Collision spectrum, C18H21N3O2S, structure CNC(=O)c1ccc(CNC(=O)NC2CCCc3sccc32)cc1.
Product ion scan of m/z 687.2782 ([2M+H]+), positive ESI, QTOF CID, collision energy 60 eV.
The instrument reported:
136.0751 3
137.0422 100
148.0766 12
191.0826 29
208.1075 20
Ion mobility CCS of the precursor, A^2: 254.0
